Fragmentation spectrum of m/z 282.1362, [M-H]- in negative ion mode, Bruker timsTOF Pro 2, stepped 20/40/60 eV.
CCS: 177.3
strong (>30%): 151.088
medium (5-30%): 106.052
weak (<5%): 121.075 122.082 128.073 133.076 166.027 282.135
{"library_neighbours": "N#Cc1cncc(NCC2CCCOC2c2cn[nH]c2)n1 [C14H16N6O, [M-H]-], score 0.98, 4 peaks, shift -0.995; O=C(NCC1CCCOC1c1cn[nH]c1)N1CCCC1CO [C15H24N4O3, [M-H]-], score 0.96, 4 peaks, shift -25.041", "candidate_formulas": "C15H17N5O (+0.6 ppm), C12H26FNOS2 (-1.8 ppm), C10H17F4N5 (+5.2 ppm), C11H23ClFN3O2 (-9.9 ppm); 17 CHNOPSFCl formulas within 10 ppm", "formula": "C15H17N5O", "fragments": "151.088 C8H11N2O-; 133.076 C8H9N2-; 106.052 C6H6N2-", "smiles": "[nH]1cc(C2OCCCC2CNc2cccnc2C#N)cn1", "name": "3-({[(2R,3S)-2-(1H-pyrazol-4-yl)oxan-3-yl]methyl}amino)pyridine-2-carbonitrile"}
